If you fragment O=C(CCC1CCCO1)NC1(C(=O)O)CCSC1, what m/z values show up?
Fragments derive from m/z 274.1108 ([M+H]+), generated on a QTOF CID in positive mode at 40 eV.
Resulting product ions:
over 30%: 81.0709 [C6H9+] 85.0293 [C4H5O2+] 127.0760 [C7H11O2+] | 5 to 30%: 79.0548 [C6H7+] 81.0353 87.0271 [C4H7S+] 109.0657 [C7H9O+] 131.0161 [C5H7O2S+]
